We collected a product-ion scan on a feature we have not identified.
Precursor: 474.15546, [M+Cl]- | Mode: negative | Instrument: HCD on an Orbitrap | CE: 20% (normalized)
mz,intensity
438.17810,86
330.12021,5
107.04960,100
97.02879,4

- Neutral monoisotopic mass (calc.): 439.1856
- Formula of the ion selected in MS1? C22H25ClN5O5-
- Detected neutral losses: ClH (hydrogen chloride) to 438.17810
- Deduce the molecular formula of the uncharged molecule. C22H25N5O5
- Sum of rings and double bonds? 13
- 2D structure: Cc1ccccc1OCC(O)Cn1c(NCc2ccco2)nc2c1c(=O)n(C)c(=O)n2C
